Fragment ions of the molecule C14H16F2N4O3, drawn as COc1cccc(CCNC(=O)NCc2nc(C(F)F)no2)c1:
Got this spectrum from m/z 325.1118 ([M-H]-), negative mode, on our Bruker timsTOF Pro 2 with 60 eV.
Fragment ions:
mass/charge | 106.044 | 71.025 | 93.027 | 120.026 | 71.028 | 97.028 | 128.026 | 112.011
int | 100 | 38 | 31 | 10 | 8 | 8 | 8 | 6
ion | - | C2H3N2O- | C2H3F2N2- | - | - | - | - | -
CCS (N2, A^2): 169.4
